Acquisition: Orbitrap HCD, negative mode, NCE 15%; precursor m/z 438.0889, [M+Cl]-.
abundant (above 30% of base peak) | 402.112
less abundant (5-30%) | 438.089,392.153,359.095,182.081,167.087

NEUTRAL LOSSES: ClH (hydrogen chloride) to 402.112
FORMULA: C22H18ClN5O
GROUPS: amide, benzene ring, aryl chloride
SMILES: O=C(NCc1nnnn1-c1ccc(Cl)cc1)C(c1ccccc1)c1ccccc1
